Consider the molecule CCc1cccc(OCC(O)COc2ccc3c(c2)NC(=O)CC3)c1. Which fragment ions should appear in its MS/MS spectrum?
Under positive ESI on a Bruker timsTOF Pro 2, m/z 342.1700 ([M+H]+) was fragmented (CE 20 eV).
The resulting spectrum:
mz,intensity,formula
342.1706,725,C20H24NO4+
300.1602,33,C18H22NO3+
220.0979,93,C12H14NO3+
202.0868,999,C12H12NO2+
176.0715,52,C10H10NO2+
174.0921,29,C11H12NO+
164.0714,158,C9H10NO2+
161.0970,586,C11H13O+
135.0811,54,C9H11O+
133.0656,37,C9H9O+
123.0813,23,C8H11O+
